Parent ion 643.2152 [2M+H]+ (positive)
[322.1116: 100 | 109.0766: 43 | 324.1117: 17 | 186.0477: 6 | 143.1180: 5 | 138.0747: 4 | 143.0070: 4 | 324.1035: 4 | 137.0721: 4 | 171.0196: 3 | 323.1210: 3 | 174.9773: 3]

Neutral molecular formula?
C16H17ClFN3O
Annotated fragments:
322.1116 C16H18ClFN3O+; 186.0477 C9H10ClFN+; 109.0766 C6H9N2+
Structural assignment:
Cc1n[nH]c(C)c1CC(=O)NC1CC1c1ccc(Cl)c(F)c1
What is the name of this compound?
N-[(1R,2S)-2-(4-chloro-3-fluorophenyl)cyclopropyl]-2-(3,5-dimethyl-1H-pyrazol-4-yl)acetamide
MS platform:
Bruker timsTOF Pro 2
Which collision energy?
60 eV
CCS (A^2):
253.9
